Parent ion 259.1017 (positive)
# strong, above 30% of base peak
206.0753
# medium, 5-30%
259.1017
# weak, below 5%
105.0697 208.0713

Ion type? [M+H]+
Molecule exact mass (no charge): 258.0939
What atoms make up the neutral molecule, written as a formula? C13H14N4S
Please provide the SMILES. Cc1ccc(C)c(-n2cnnc2SCCC#N)c1
Instrument: Bruker timsTOF Pro 2
Collision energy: 20 eV
Collision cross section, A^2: 155.0
